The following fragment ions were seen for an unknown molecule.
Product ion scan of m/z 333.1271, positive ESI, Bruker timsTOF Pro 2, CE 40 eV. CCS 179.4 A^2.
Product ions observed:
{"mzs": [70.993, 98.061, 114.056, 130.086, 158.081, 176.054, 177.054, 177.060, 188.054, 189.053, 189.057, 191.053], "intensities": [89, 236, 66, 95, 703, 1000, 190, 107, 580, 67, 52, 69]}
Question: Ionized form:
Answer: [M+H]+
Question: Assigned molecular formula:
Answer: C17H20N2O3S
Question: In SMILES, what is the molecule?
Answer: COC(=O)C1CN(Cc2cnc(-c3ccc(C)cc3)s2)CCO1
Question: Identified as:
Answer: methyl 4-{[2-(4-methylphenyl)-1,3-thiazol-5-yl]methyl}morpholine-2-carboxylate
